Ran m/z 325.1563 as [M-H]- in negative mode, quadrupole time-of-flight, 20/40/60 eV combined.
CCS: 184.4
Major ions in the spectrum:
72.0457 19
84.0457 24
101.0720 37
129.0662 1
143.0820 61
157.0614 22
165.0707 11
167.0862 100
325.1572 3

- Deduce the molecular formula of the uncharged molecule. C19H22N2O3
- SMILES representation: CNC(=O)CCNC(=O)COC(c1ccccc1)c1ccccc1
